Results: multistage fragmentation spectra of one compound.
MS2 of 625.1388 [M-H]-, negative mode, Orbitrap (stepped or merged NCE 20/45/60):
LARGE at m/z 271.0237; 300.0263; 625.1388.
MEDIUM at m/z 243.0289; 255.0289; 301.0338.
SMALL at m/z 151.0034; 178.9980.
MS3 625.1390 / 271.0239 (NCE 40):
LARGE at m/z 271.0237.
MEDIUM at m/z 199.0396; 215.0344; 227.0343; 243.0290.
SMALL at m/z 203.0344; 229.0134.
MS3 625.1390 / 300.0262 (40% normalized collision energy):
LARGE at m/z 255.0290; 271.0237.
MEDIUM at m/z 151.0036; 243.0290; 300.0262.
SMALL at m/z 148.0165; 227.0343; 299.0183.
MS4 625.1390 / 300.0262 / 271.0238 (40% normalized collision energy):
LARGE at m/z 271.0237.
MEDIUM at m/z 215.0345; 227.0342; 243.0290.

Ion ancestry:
C27H29O17-, minus C13H22O11 gives C14H7O6-
C27H29O17-, minus C12H21O10 gives C15H8O7-, minus CHO gives C14H7O6-
{"formula": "C27H30O17", "smiles": "c1(O)cc(O)c2c(=O)c(OC3OC(CO)C(O)C(O)C3OC3OC(CO)C(O)C(O)C3O)c(-c3ccc(O)c(O)c3)oc2c1", "name": "Baimaside"}
